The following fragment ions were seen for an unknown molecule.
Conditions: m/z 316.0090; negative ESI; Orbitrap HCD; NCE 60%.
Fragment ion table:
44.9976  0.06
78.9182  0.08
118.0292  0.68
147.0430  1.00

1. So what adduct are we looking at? [M-H]-
2. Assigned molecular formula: C14H12BrN3O
3. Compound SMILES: Brc1ccc(CNc2cc(-c3ccco3)[nH]n2)cc1
